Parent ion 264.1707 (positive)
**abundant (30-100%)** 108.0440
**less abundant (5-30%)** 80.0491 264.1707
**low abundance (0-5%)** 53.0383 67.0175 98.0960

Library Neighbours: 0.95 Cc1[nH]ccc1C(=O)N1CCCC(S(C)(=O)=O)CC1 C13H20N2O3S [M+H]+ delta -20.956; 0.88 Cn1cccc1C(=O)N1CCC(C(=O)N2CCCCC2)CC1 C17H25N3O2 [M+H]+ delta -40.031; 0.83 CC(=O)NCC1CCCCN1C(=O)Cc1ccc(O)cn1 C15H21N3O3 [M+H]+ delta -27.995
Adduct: [M+H]+
Formula: C14H21N3O2
Smiles: CC(=O)N1CCC(CNC(=O)c2ccn(C)c2)CC1
Instrument: Orbitrap ID-X
Collision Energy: merged NCE 15/20/60
